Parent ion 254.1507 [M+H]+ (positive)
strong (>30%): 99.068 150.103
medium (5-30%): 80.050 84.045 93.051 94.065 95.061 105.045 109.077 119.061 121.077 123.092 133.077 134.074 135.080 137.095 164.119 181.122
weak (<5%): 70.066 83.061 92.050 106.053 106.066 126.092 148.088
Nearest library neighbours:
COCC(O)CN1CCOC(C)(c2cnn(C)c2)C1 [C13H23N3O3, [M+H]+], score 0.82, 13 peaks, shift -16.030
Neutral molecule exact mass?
253.1426
Candidate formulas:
C9H20FN3O4 (-1.4 ppm), C12H19N3O3 (+3.1 ppm), C10H24NO4P (-3.4 ppm), C11H24ClNO3 (-4.1 ppm), C12H19F4N (-7.7 ppm); 8 CHNOPSFCl formulas within 10 ppm
Formula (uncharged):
C12H19N3O3
MS2 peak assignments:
150.103 C8H12N3+; 133.077 C8H9N2+; 121.077 C7H9N2+; 109.077 C6H9N2+; 99.068 C5H9NO+
Annotation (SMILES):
CC(C(=O)O)N1CCOC(C)(c2cnn(C)c2)C1
Instrument:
Bruker timsTOF Pro 2
Collision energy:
40 eV
CCS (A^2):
156.4
